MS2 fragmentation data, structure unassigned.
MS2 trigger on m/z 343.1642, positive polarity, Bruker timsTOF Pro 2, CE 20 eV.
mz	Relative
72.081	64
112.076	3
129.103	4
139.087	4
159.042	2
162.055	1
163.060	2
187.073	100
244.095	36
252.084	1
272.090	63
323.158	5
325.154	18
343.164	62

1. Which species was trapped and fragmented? [M+H]+
2. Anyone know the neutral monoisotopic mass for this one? 342.1555
3. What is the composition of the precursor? C17H22F3N2O2+
4. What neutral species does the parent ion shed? H2O (water) to 325.154, C4H9N (pyrrolidine) to 272.090
5. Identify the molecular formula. C17H21F3N2O2
6. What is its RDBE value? 7
7. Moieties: amide; benzene ring; pyrrolidine; trifluoromethyl
8. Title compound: 2-methyl-N-[2-oxo-2-(pyrrolidin-1-yl)ethyl]-2-[3-(trifluoromethyl)phenyl]propanamide
9. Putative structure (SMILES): CC(C)(C(=O)NCC(=O)N1CCCC1)c1cccc(C(F)(F)F)c1
